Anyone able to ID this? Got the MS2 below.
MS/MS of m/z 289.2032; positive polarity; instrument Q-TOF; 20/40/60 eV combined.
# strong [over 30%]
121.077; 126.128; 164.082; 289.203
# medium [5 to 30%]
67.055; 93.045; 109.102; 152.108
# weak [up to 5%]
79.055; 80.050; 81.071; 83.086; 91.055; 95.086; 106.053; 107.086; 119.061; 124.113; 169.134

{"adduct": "[M+H]+", "formula": "C16H24N4O", "smiles": "C1C2CCCCC2CN1C(=O)NCCc1nccnc1C"}
